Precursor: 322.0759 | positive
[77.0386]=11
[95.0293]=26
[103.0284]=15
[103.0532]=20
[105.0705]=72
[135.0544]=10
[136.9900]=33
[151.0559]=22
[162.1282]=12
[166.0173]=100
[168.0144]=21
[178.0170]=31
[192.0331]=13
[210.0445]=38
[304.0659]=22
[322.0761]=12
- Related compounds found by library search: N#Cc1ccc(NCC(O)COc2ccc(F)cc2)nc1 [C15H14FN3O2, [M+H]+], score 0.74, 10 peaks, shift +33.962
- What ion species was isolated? [M+H]+
- Possible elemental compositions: C15H13ClFN3O2 (+1.8 ppm), C8H21ClN3O4PS (+2.3 ppm), C7H17ClFN5O4S (+3.9 ppm), C8H10ClF2N9O (+6.6 ppm), C8H18ClFN3O5P (+9.2 ppm); 68 CHNOPSFCl formulas within 10 ppm
- Best-fit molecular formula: C15H13ClFN3O2
- What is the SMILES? N#Cc1cnc(NCC(O)COc2ccc(F)cc2)c(Cl)c1
- Instrument: Bruker timsTOF Pro 2
- Which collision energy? stepped 20/40/60 eV
- Collision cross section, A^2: 176.4
